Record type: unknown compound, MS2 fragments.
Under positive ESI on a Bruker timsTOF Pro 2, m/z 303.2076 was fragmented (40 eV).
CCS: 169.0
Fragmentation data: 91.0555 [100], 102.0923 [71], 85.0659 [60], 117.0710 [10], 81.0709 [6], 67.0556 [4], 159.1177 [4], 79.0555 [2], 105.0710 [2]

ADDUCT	[M+H]+
FORMULA	C18H26N2O2
SMILES	O=C(NC1CCOCC1)NC1(Cc2ccccc2)CCCC1
